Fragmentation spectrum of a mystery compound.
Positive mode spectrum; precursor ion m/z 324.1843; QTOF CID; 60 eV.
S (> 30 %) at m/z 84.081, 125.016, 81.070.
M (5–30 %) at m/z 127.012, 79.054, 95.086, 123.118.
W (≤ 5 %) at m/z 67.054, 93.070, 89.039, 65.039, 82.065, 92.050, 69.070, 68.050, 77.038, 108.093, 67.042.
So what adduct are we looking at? [M+H]+
Which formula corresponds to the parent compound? C17H26ClN3O
Propose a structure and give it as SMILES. CC1(C)CC(NC(=O)NCc2ccccc2Cl)CC(C)(C)N1
